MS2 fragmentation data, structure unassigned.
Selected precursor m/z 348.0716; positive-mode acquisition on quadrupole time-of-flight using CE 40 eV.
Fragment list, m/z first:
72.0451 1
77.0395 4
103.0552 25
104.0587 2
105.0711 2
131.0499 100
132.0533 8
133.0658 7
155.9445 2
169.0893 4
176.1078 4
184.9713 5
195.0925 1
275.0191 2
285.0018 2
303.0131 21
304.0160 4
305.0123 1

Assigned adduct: [M+H]+. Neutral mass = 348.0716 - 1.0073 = 347.0643 Da.
The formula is C16H18BrN3O (+2.9 ppm, RDBE 9).
Assign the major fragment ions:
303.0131 C14H12BrN2O+, loss of dimethylamine or ethylamine (C2H7N)
184.9713 C6H6BrN2+, loss of C10H13NO
133.0658 C9H9O+, loss of C7H10BrN3
131.0499 C9H7O+, loss of C7H12BrN3
103.0552 C8H7+, loss of C8H12BrN3O
The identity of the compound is CN(C)C(=O)c1cccc(CCNc2ncccc2Br)c1, formula C16H18BrN3O.
